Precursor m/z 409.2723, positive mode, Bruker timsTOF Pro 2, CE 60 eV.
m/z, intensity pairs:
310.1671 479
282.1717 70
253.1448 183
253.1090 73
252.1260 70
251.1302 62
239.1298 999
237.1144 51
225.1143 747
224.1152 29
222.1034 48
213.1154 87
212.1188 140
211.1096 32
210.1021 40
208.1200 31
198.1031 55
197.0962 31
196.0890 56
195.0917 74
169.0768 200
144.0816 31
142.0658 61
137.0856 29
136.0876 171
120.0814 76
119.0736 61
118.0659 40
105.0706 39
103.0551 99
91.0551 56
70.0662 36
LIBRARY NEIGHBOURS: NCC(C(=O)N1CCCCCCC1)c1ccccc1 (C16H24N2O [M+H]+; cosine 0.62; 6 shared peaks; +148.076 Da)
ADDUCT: [M+H]+
FORMULA: C23H32N6O
GROUPS: lactam, tertiary amine, benzene ring, piperidine, piperazine, pyrimidine
SMILES: C1C(=O)N(C)CCN1c1cc(NCC(c2ccccc2)N2CCC(C)CC2)ncn1
NAME: 1-methyl-4-(6-{[2-(4-methylpiperidin-1-yl)-2-phenylethyl]amino}pyrimidin-4-yl)piperazin-2-one
